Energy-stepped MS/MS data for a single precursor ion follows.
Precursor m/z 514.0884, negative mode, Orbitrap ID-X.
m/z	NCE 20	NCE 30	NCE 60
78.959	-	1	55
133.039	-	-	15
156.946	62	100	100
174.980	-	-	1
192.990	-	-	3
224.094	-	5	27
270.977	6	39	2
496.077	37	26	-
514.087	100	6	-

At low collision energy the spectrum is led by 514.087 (C18H22N5O9P2-); at high energy, 156.946 (CH3O5P2-) takes over.
Q: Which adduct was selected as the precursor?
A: [M-H]-
Q: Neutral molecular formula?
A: C18H23N5O9P2
Q: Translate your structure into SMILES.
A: N(Cc1ccccc1)c1ncnc2c1ncn2C1OC(COP(=O)(O)CP(=O)(O)O)C(O)C1O
